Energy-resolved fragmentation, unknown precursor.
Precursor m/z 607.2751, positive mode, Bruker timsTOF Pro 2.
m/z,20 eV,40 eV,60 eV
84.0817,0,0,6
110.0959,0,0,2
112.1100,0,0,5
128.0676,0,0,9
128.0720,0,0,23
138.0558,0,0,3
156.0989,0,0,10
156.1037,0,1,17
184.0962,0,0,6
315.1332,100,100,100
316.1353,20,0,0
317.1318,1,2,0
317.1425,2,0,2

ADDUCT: [2M+Na]+
FRAGMENTS: 156.1037 C8H14NO2+; 128.0720 C6H10NO2+
FORMULA: C15H20N2O4
SMILES: CCOC(=O)C1CCCN(C(=O)c2cc(C3CC3)on2)C1
NAME: ethyl 1-(5-cyclopropyl-1,2-oxazole-3-carbonyl)piperidine-3-carboxylate
